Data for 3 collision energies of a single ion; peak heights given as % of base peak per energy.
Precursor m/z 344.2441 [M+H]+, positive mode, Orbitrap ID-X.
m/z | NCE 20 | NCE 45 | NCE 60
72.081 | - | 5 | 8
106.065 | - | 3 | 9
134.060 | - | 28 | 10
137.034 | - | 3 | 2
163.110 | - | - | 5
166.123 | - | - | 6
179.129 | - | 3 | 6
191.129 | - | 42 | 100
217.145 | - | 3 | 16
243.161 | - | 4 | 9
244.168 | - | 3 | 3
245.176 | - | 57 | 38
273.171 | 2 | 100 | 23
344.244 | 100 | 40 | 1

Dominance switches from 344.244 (C19H30N5O+) to 191.129 (C10H15N4+) across the collision energy range.
Fragment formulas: 273.171 C15H21N4O+, 245.176 C14H21N4+, 217.145 C12H17N4+, 191.129 C10H15N4+, 134.060 C8H8NO+. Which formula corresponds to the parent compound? C19H29N5O. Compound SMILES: n1cnc(N2CCCCC2)cc1N1CCC(C(=O)N2CCCC2)CC1.
